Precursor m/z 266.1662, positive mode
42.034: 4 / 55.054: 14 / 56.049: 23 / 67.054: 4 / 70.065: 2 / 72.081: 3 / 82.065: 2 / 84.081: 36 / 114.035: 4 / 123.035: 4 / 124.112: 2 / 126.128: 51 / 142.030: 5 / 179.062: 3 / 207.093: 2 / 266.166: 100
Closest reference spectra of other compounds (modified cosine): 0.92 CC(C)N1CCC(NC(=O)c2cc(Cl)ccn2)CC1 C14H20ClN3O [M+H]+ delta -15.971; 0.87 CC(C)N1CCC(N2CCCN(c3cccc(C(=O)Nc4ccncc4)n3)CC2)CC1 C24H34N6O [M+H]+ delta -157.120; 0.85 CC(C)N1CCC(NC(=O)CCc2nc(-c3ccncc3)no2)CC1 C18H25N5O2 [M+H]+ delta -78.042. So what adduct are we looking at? [M+H]+. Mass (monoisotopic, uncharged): 265.1590. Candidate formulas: C14H20FN3O (-0.4 ppm), C16H24ClN (-3.0 ppm), C17H19N3 (+3.9 ppm), C11H21F2N3O2 (-4.8 ppm). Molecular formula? C14H20FN3O. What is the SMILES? CC(C)N1CCC(NC(=O)c2ccc(F)cn2)CC1. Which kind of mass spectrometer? Orbitrap ID-X, MSn scans merged into one pseudo-MS2. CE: stepped or merged NCE 20/40/45/60.
